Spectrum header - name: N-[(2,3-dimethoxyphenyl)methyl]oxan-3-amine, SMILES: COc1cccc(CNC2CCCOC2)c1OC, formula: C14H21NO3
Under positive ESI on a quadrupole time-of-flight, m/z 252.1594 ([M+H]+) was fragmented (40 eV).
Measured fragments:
77.0393:22[C6H5+] 91.0547:224[C7H7+] 135.0448:319[C8H7O2+] 136.0529:999[C8H8O2+] 151.0761:41[C9H11O2+]
Ion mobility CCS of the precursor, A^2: 157.4
